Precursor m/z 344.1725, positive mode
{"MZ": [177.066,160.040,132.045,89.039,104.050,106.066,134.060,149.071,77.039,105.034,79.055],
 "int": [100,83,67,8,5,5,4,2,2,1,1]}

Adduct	[M+H]+
Neutral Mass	343.1644
Candidate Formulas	C17H21N5O3 (+2.3 ppm), C17H29NO2S2 (+3.6 ppm), C15H18FN9 (-4.9 ppm), C17H21F4N3 (-5.6 ppm), C14H27F2NO4S (+6.8 ppm); 41 CHNOPSFCl formulas within 10 ppm
Formula	C17H21N5O3
Fragments	177.066 C9H9N2O2+; 160.040 C9H6NO2+; 132.045 C8H6NO+
Smiles	Cc1noc(C2CCN(C(=O)c3ccc(CNC(N)=O)cc3)CC2)n1
Instrument	Bruker timsTOF Pro 2
Collision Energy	40 eV
Ccs	190.7
